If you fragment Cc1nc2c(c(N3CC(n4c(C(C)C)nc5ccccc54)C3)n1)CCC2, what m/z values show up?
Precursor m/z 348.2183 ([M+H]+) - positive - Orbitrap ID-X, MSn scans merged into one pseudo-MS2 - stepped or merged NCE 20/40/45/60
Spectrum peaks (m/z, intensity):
- high (above 30% of base peak): 348.2178; 188.1181; 162.1025; 121.0759
- mid (5-30%): 199.1229; 173.1074; 133.0759; 94.0650; 80.0494; 67.0541; 65.0385; 53.0385
- low (below 5%): 187.1229; 183.0916; 104.0493; 93.0572; 92.0493; 55.0416; 54.0338; 42.0338
